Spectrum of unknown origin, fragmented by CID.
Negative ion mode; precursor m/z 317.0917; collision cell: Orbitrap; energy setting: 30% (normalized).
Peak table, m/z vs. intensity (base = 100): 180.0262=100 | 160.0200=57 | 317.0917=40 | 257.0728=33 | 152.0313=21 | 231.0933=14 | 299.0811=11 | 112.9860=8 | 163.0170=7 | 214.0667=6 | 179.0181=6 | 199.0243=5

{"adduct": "[M-H]-", "formula": "C14H14F4N2O2", "smiles": "O=C1CCCC(C(=O)NCc2ccc(F)cc2C(F)(F)F)N1"}
